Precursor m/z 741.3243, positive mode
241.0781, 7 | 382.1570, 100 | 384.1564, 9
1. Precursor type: [2M+Na]+
2. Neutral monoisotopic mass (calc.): 359.1667
3. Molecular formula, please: C19H25N3O2S
4. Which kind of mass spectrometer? Bruker timsTOF Pro 2
5. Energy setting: 60 eV
6. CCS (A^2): 267.5
